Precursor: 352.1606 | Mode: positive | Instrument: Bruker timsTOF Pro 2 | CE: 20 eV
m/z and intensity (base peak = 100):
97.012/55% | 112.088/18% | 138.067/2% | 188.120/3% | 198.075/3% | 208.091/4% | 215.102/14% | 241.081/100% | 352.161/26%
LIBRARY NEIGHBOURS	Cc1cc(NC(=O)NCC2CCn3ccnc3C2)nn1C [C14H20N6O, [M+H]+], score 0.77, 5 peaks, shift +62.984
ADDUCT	[M+H]+
CANDIDATE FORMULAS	C11H25F3N3O4P (-0.4 ppm), C16H22FN5OS (+1.2 ppm), C15H27ClFN3OS (-4.0 ppm), C10H24F3N5O3S (-5.3 ppm); 51 CHNOPSFCl formulas within 10 ppm
FORMULA	C16H22FN5OS
SMILES	O=C(NCCn1cccn1)NCC1CC(F)CN1Cc1cccs1
